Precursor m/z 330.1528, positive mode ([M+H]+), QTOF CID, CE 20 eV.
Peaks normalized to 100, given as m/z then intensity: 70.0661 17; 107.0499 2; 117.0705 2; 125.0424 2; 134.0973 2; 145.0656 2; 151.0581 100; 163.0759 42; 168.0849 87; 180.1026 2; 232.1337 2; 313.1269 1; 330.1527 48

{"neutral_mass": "329.1449", "fragments": "168.0849 C9H14NS+, 163.0759 C10H11O2+, 151.0581 C9H11S+", "formula": "C19H23NO2S", "smiles": "Cc1ccc(C2CCCN2C(=O)CCCc2ccc(O)cc2)s1"}
